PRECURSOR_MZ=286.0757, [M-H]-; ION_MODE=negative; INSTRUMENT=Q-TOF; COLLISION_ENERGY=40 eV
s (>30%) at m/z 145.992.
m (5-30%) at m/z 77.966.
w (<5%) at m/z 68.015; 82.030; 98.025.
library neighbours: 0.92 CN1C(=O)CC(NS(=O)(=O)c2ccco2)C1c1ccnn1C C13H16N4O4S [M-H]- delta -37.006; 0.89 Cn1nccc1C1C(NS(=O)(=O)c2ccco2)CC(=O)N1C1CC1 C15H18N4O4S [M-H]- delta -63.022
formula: C12H17NO5S
precursor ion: C12H16NO5S-
smiles: O=C(O)C1CCCCC1CNS(=O)(=O)c1ccco1
